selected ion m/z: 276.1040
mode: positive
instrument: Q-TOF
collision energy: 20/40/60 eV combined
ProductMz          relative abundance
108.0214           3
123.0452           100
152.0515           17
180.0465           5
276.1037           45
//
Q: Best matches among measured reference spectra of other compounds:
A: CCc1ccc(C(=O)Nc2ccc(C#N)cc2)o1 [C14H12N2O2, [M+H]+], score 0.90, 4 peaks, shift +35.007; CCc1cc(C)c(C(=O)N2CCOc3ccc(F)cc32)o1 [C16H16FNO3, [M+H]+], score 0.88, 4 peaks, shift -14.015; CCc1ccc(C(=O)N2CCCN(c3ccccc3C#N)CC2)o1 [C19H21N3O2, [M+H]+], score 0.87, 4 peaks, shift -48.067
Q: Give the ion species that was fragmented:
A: [M+H]+
Q: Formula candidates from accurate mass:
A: C8H14FN7OS (+1.0 ppm), C15H14FNO3 (+3.5 ppm), C15H17NO2S (-4.6 ppm); 28 CHNOPSFCl formulas within 10 ppm
Q: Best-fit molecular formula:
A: C15H14FNO3
Q: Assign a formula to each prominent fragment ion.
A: 180.0465 C9H7FNO2+; 152.0515 C8H7FNO+
Q: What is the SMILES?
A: CCc1ccc(C(=O)N2CCOc3cc(F)ccc32)o1
